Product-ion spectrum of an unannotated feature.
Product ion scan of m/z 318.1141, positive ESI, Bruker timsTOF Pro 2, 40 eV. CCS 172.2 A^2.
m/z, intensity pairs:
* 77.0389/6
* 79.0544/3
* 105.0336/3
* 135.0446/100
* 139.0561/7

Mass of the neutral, [M+H]+ basis: 318.1141 - 1.0073 = 317.1068 Da
10 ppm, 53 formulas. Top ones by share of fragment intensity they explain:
C17H16FNO4 +1.5 ppm, 100%
C14H17F2NO5 -2.1 ppm, 100%
C13H15N7OS +3.0 ppm, 100%
C20H15NO3 +5.1 ppm, 100%
C17H19NO3S -5.5 ppm, 100%
Explained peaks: C17H16FNO4 ties C20H15NO3. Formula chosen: C17H16FNO4 (+1.5 ppm, RDBE 10).
Product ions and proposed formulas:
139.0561 C8H8FO+, loss of C9H9NO3
135.0446 C8H7O2+, loss of C9H10FNO2; methylenedioxybenzyl or methoxybenzoyl
105.0336 C7H5O+, loss of C10H12FNO3
77.0389 C6H5+, loss of C11H12FNO4; phenyl
Note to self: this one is O1COc2cc(CNC(=O)C(C)Oc3ccccc3F)ccc21, C17H16FNO4.
